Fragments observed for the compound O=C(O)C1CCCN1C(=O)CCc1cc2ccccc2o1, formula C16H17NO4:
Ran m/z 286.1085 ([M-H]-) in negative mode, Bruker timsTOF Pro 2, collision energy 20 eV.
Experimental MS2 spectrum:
+++ (30-100%):
114.0557 [C5H8NO2-], 242.1173 [C15H16NO2-], 286.1078 [C16H16NO4-]
+ (0-5%):
143.0492 [C10H7O-]
